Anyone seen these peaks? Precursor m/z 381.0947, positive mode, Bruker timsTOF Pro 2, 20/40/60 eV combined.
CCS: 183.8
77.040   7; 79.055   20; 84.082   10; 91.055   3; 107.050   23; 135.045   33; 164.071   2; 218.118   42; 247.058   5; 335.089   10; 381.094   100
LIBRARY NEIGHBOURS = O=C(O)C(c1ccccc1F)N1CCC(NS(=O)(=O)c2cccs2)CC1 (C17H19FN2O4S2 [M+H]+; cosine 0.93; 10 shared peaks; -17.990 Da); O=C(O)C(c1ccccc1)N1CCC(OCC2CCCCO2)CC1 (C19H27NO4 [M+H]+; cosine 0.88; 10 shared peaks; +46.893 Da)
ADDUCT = [M+H]+
CANDIDATE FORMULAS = C17H20N2O4S2 (+2.6 ppm), C18H13FN6OS (+4.9 ppm), C16H15F2N4O3P (+6.4 ppm), C17H17FN2O5S (+8.4 ppm), C12H25ClO9S (-8.8 ppm); 172 CHNOPSFCl formulas within 10 ppm
FORMULA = C17H20N2O4S2
FRAGMENTS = 335.089 C16H19N2O2S2+; 218.118 C13H16NO2+; 135.045 C8H7O2+; 107.050 C7H7O+; 84.082 C5H10N+; 79.055 C6H7+; 77.040 C6H5+
DIAGNOSTIC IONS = 91.055 = benzyl/tropylium, 84.082 = tetrahydropyridinium (piperidine type), 77.040 = phenyl
SMILES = O=C(O)C(c1ccccc1)N1CCC(NS(=O)(=O)c2cccs2)CC1
